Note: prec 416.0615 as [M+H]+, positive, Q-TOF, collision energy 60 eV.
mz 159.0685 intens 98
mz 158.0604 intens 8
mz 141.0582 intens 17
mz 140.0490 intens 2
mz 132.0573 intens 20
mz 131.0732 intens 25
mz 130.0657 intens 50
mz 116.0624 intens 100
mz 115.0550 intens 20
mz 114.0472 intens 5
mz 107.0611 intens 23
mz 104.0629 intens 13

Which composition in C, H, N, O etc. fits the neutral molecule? C19H18BrN3O3
What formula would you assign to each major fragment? 159.0685 C10H9NO+, 141.0582 C10H7N+, 132.0573 C7H6N3+, 131.0732 C9H9N+, 130.0657 C9H8N+, 116.0624 C9H8+, 115.0550 C9H7+, 107.0611 C6H7N2+
Translate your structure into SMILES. CC(=O)Nc1ccc(NC(=O)C(=O)N2CCc3cc(Br)ccc3C2)cc1
